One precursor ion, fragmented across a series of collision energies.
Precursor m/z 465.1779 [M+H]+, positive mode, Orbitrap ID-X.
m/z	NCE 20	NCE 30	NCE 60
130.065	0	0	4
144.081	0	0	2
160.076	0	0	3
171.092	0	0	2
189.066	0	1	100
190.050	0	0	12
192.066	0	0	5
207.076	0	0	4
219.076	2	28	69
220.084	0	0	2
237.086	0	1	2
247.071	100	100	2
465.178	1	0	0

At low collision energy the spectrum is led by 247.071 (C12H11N2O4+); at high energy, 189.066 (C10H9N2O2+) takes over.
1. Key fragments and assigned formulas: 247.071 C12H11N2O4+, 219.076 C11H11N2O3+, 190.050 C10H8NO3+, 189.066 C10H9N2O2+
2. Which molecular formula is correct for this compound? C24H24N4O6
3. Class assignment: Organic acids and derivatives > Carboxylic acids and derivatives
4. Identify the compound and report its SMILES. COC(=O)C(Cc1c[nH]c2ccccc12)NC(=O)Cn1cnc2cc(OC)c(OC)cc2c1=O
